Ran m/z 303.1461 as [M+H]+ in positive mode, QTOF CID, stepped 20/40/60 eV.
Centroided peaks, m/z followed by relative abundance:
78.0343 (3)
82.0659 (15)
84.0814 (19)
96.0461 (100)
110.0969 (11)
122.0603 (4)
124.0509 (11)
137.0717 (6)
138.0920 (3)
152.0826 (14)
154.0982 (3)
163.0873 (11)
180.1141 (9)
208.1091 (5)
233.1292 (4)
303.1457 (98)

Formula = C15H18N4O3
Smiles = CC(Oc1cccnc1)C(=O)N1CCCCC1c1ncon1
